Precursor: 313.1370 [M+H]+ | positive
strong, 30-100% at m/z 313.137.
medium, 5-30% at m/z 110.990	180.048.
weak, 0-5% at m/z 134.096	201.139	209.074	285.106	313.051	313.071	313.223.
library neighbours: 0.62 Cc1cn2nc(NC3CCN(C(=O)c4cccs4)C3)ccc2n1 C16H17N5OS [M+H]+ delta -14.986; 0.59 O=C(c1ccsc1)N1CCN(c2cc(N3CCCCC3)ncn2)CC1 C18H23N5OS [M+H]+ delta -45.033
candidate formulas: C18H20N2OS (+0.3 ppm), C16H22FO3P (+2.1 ppm), C10H24N4O3S2 (+2.4 ppm), C15H18F2N2O3 (+3.8 ppm), C13H15F3N6 (-4.2 ppm); 17 CHNOPSFCl formulas within 5 ppm
formula: C18H20N2OS
fragments: 180.048 C9H10NOS+; 110.990 C5H3OS+
smiles: c1ccc2c(c1)CCN(C1CCN(C(=O)c3ccsc3)C1)C2
instrument: Orbitrap ID-X
collision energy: NCE 20%
